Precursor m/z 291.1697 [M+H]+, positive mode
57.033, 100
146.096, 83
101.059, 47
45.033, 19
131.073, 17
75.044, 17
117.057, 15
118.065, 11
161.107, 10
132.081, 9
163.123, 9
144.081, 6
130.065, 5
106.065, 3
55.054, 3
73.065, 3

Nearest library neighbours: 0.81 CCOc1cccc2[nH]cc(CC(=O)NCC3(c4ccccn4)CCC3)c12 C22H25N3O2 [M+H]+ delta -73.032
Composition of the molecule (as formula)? C16H22N2O3
Which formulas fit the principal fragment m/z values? 146.096 C10H12N+, 131.073 C9H9N+, 101.059 C5H9O2+, 57.033 C3H5O+, 45.033 C2H5O+
In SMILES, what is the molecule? C1(c2ccccn2)CCN(C(=O)C2OCCOC2C)CC1
MS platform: Orbitrap ID-X
CE: 60% (normalized)
